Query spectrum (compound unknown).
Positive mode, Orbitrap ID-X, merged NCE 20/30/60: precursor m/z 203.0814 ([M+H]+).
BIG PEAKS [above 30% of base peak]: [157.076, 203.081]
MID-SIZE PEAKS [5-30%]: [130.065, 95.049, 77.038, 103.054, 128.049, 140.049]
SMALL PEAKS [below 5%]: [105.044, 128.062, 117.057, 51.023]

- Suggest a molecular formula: C11H10N2O2
- Suggested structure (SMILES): O=C(O)Cn1ccc(-c2ccccc2)n1
